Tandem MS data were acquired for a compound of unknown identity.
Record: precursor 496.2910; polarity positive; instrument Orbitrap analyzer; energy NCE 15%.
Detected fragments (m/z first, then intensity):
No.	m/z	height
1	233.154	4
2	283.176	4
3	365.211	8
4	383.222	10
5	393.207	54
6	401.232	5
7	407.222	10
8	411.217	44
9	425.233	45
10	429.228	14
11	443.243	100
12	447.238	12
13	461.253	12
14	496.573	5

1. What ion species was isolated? [M+NH4]+
2. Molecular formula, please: C26H38O8
3. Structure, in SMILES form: C=C1CC2C(C)(CCC(=O)O)C(C(C)(C)O)CCC2(C)C2(C(=O)OC)C(=O)C(C)(O)C(=O)C12C
